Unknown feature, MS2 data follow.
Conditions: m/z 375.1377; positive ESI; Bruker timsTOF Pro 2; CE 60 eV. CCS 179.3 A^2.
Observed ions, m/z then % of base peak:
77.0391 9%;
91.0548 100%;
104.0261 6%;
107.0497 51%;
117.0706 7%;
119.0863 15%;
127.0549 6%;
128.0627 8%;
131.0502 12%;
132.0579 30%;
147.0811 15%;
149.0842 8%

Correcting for [M+H]+, the parent compound comes out at 375.1377 - 1.0073 = 374.1304 Da.
Mass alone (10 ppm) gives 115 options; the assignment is C19H22N2O4S, error +1.1 ppm, RDBE 10.
Annotated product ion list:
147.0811 C10H11O+, loss of C9H12N2O3S
132.0579 C9H8O+, loss of C10H15N2O3S
131.0502 C9H7O+, loss of C10H16N2O3S
119.0863 C9H11+, loss of C10H12N2O4S
107.0497 C7H7O+, loss of C12H16N2O3S
91.0548 C7H7+, loss of C12H16N2O4S; benzyl/tropylium
77.0391 C6H5+, loss of C13H18N2O4S; phenyl
Which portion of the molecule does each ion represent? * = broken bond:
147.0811 *CC1CCOc2ccccc21
132.0579 *C1CCOc2ccccc21
131.0502 *C1CCOc2ccccc21
107.0497 *COc1ccccc1*
So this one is 4-{[(3,4-dihydro-2H-1-benzopyran-4-yl)methyl]sulfamoyl}-N,N-dimethylbenzamide, C19H22N2O4S, with SMILES CN(C)C(=O)c1ccc(S(=O)(=O)NCC2CCOc3ccccc32)cc1.
